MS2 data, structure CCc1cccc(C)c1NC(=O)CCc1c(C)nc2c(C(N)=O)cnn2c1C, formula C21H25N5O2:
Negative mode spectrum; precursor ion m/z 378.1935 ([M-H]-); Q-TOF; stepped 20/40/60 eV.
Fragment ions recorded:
mz: 378.1938 y: 100
mz: 217.1095 y: 69
mz: 243.0890 y: 67
mz: 134.0977 y: 32
mz: 189.0781 y: 16
mz: 241.0727 y: 14
mz: 201.0784 y: 13
mz: 200.0830 y: 7
mz: 149.0465 y: 6
mz: 198.0660 y: 5
mz: 226.0626 y: 4
mz: 146.0718 y: 2
